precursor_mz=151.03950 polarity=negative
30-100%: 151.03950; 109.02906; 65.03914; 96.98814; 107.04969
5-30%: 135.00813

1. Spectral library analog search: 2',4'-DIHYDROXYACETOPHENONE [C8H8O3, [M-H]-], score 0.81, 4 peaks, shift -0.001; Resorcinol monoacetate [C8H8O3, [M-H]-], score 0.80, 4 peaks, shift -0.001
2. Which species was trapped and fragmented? [M-H]-
3. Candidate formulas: C3H9ClN4O (+1.9 ppm), C6H10F2S (-2.3 ppm), C8H8O3 (-3.7 ppm)
4. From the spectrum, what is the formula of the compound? C8H8O3
5. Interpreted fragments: 107.04969 C7H7O-
6. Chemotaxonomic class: Benzene and substituted derivatives
7. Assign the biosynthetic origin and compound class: Shikimates and Phenylpropanoids; Phenylpropanoids (C6-C3)
8. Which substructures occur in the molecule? carboxylic acid; alcohol; benzene ring
9. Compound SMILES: O=C(O)C(O)c1ccccc1
10. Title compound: mandelic acid
11. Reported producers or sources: Pisolithus tinctorius, Pisolithus arhizus and others
12. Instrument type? Orbitrap ID-X
13. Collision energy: NCE 30
